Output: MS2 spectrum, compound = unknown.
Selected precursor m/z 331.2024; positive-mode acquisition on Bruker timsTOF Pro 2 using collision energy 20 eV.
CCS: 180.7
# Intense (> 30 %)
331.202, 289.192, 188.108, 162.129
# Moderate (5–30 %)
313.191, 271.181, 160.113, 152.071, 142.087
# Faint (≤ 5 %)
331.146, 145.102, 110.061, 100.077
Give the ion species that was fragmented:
[M+H]+
Neutral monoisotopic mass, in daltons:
330.1943
Which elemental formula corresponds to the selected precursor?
C19H27N2O3+
Peak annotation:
313.191 C19H25N2O2+; 289.192 C17H25N2O2+; 271.181 C17H23N2O+; 188.108 C12H14NO+; 162.129 C11H16N+; 160.113 C11H14N+; 152.071 C8H10NO2+; 142.087 C7H12NO2+
Interpret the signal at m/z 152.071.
C8H10NO2+
Observed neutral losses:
H2O (water) to 313.191; C2H2O (ketene) to 289.192
Q: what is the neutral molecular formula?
C19H26N2O3
Total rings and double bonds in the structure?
8
Identify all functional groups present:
amide; alcohol; benzene ring; piperidine
What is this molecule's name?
1-[3-(5,7-dimethyl-1,2,3,4-tetrahydroisoquinoline-2-carbonyl)-3-hydroxypiperidin-1-yl]ethan-1-one
SMILES:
CC(=O)N1CCCC(O)(C(=O)N2CCc3c(C)cc(C)cc3C2)C1
